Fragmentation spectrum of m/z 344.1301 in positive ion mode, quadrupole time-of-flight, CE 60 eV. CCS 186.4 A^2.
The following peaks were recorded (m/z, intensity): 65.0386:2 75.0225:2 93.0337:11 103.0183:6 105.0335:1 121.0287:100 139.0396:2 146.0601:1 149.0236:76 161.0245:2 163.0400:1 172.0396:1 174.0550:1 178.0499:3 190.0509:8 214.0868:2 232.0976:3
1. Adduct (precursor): [M+H]+
2. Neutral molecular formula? C19H18FNO4
3. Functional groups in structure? carboxylic acid, amide, benzene ring, piperidine, aryl fluoride
4. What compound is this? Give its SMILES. O=C(O)c1cccc(C(=O)N2CCC(Oc3ccc(F)cc3)CC2)c1
5. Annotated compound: 3-[4-(4-fluorophenoxy)piperidine-1-carbonyl]benzoic acid
